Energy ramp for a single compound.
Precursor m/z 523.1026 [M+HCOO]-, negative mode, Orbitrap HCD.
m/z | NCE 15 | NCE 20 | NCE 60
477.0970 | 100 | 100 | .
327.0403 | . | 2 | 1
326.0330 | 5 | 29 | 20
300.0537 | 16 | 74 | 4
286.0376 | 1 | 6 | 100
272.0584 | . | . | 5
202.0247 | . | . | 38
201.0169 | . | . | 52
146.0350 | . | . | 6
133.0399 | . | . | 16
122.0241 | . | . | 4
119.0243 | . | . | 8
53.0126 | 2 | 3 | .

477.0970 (C24H18ClN4O5-) is most intense at low collision energy but is overtaken by 286.0376 (C14H9ClN3O2-) at high collision energy.
Q: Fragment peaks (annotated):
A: 477.0970 C24H18ClN4O5-, 326.0330 C16H9ClN3O3-, 300.0537 C15H11ClN3O2-, 286.0376 C14H9ClN3O2-
Q: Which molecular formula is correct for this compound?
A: C24H19ClN4O5
Q: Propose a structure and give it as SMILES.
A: O=C(Cn1c(=O)n(Cc2ccc(Cl)cc2)c(=O)c2ncccc21)Nc1ccc2c(c1)OCCO2
